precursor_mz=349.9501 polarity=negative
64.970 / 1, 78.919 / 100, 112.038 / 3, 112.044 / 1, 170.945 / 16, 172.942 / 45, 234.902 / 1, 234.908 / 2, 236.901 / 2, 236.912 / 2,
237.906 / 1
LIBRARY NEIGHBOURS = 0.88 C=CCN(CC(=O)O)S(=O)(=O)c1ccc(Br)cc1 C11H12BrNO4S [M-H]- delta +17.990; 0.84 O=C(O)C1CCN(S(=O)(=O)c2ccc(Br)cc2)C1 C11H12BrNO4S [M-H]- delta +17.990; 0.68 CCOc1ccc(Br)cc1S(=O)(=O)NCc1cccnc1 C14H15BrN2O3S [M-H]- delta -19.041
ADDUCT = [M-H]-
NEUTRAL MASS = 350.9576
FORMULA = C11H11BrFNO4S
FRAGMENTS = 172.942 C6H3BrF-; 78.919 Br-
SMILES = O=C(O)C1CCCN1S(=O)(=O)c1cccc(Br)c1F
INSTRUMENT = Bruker timsTOF Pro 2
COLLISION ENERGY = 40 eV
CCS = 164.1
